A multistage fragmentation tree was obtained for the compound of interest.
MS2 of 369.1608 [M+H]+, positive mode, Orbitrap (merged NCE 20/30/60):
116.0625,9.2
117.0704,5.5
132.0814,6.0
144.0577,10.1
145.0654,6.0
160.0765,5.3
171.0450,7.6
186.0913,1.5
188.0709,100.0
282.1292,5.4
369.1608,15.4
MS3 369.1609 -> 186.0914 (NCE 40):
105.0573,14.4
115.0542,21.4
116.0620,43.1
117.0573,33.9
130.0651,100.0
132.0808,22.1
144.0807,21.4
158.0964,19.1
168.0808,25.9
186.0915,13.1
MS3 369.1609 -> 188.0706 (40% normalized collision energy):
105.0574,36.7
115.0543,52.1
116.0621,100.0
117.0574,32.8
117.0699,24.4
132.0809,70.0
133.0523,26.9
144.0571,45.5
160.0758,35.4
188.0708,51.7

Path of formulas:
C21H22FN2O3+ -(C9H10FNO2)-> C12H12NO+
C21H22FN2O3+ -(C10H12FNO)-> C11H10NO2+
formula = C21H21FN2O3
smiles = O=C1CCCc2cc(C(=O)N3CCOC(c4ccc(F)cc4)C3)ccc2N1
